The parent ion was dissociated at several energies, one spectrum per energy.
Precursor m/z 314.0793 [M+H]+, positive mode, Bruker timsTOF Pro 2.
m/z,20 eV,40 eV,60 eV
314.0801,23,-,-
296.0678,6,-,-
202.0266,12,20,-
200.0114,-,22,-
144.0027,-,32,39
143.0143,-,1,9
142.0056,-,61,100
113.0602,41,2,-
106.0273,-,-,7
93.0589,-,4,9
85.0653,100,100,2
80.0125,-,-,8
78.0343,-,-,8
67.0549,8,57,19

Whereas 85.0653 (C5H9O+) is the most intense fragment under gentle conditions, 142.0056 (C6H5ClNO+) prevails under harsh ones.
1. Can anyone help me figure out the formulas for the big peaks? 202.0266 C8H9ClNO3+; 200.0114 C8H7ClNO3+; 142.0056 C6H5ClNO+; 113.0602 C6H9O2+; 85.0653 C5H9O+; 67.0549 C5H7+
2. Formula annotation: C14H16ClNO5
3. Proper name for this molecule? 2-[2-chloro-4-(oxane-4-amido)phenoxy]acetic acid
4. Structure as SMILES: C(Oc1ccc(NC(=O)C2CCOCC2)cc1Cl)C(=O)O
